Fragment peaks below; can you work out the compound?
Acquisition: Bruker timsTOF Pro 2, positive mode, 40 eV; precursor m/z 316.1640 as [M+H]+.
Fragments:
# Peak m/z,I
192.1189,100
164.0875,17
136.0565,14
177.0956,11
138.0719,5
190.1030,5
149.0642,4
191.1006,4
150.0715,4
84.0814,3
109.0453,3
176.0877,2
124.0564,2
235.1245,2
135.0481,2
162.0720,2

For [M+H]+ the neutral molecule weighs 316.1640 - 1.0073 = 315.1567.
Mass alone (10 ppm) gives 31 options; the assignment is C15H20F3N3O, error +2.8 ppm, RDBE 6.
Fragment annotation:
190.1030 C12H13FN+, loss of C3H8F2N2O
177.0956 C8H13F2NO+, loss of C7H8FN2
164.0875 C10H11FN+, loss of C5H10F2N2O
138.0719 C8H9FN+, loss of C7H12F2N2O
136.0565 C5H8F2NO+, loss of C10H13FN2
Product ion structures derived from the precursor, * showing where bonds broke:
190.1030 *C1CCCN(c2ccc(F)cc2C)C1
Note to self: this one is Cc1cc(F)ccc1N1CCCC(NC(=O)NCC(F)F)C1, C15H20F3N3O.
